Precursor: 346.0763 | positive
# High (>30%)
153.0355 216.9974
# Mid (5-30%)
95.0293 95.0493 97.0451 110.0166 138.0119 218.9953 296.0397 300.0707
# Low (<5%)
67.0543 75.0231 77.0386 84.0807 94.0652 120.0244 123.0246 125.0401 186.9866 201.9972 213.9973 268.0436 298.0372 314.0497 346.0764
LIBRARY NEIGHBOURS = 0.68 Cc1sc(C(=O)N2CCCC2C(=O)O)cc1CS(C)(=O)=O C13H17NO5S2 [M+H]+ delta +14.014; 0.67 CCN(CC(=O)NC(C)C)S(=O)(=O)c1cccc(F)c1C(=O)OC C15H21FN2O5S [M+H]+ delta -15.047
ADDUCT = [M+H]+
FORMULA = C14H16FNO6S
FRAGMENTS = 296.0397 C13H11FNO4S+, 216.9974 C8H6FO4S+, 153.0355 C8H6FO2+
SMILES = COC(=O)c1c(F)cccc1S(=O)(=O)N1CCCC1(C)C(=O)O
INSTRUMENT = Bruker timsTOF Pro 2
COLLISION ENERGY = 20/40/60 eV combined
CCS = 164.4
